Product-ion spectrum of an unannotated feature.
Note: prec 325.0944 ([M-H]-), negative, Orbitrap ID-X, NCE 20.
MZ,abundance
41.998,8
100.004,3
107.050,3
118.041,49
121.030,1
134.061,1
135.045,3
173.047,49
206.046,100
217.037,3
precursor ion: C16H13N4O4-
fragments: 206.046 C10H8NO4-; 173.047 C8H5N4O-; 118.041 C6H4N3-; 107.050 C7H7O-; 41.998 CNO-
diagnostic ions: 41.998 = cyanate
formula: C16H14N4O4
rdbe: 12
groups: carboxylic acid; carbamate; benzene ring
smiles: O=C(NC(C(=O)O)n1nnc2ccccc21)OCc1ccccc1
